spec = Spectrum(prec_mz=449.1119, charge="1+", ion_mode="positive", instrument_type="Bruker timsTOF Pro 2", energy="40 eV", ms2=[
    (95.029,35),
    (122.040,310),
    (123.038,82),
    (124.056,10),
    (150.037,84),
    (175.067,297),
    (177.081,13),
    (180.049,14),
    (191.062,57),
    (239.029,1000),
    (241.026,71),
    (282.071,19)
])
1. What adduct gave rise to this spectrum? [M+H]+
2. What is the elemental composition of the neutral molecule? C20H21FN4O3S2
3. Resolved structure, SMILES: CSc1ccccc1NC(=O)CN(C)S(=O)(=O)c1cnn(-c2ccc(F)cc2)c1C
4. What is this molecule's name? 2-[N-methyl-1-(4-fluorophenyl)-5-methyl-1H-pyrazole-4-sulfonamido]-N-[2-(methylsulfanyl)phenyl]acetamide
